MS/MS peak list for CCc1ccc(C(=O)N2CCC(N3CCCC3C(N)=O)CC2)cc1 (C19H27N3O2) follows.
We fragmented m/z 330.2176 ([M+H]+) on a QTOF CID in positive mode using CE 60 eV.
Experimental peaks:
133.0657; 100
105.0706; 69
79.0546; 40
103.0549; 29
77.0389; 25
110.0972; 14
70.0656; 4
